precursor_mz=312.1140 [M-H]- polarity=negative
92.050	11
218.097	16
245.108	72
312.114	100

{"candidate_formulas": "C20H15N3O (-0.8 ppm), C10H21F2N5S2 (+2.0 ppm), C15H15F4N3 (+3.4 ppm), C17H16FN3O2 (-4.4 ppm); 20 CHNOPSFCl formulas within 5 ppm", "formula": "C20H15N3O", "fragments": "245.108 C17H13N2-", "smiles": "N#CCC(=O)c1nn(-c2ccccc2)c2c1CCc1ccccc1-2", "instrument": "Orbitrap ID-X", "collision_energy": "NCE 20/45/60 merged"}
